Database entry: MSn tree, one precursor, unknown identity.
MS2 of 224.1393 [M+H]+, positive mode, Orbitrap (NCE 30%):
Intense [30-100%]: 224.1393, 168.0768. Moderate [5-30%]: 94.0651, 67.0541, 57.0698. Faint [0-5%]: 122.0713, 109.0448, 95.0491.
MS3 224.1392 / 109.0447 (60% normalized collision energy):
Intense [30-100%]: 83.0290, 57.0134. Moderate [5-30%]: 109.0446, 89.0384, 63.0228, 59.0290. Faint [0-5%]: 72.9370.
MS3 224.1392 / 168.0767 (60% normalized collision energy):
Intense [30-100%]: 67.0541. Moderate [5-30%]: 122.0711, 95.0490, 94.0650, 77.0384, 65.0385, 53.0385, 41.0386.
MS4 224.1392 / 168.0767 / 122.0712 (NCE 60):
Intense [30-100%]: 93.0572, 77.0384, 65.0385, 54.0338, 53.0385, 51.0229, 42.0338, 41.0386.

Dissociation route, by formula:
C11H18N3O2+, minus C4H8 gives C7H10N3O2+, minus CH2O2 gives C6H8N3+
1. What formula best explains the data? C11H17N3O2
2. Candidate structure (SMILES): C(C(C)C)n1nnc2c1CC(C(=O)O)CC2
